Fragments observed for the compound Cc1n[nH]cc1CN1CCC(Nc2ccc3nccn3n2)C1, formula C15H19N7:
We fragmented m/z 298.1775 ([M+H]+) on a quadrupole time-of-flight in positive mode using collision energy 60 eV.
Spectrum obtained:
strong (>30%): 161.0829 [C8H9N4+] 135.0674 [C6H7N4+] 120.0562 [C6H6N3+] 95.0608 [C5H7N2+]
medium (5-30%): 175.0983 [C9H11N4+] 159.0672 [C8H7N4+] 134.0714 [C7H8N3+] 134.0597 [C6H6N4+] 132.0562 [C7H6N3+] 108.0562 [C5H6N3+] 107.0607 [C6H7N2+] 94.0410 [C4H4N3+] 93.0453 [C5H5N2+] 68.0499 [C4H6N+]
weak (<5%): 119.0612 [C7H7N2+] 105.0452 [C6H5N2+]
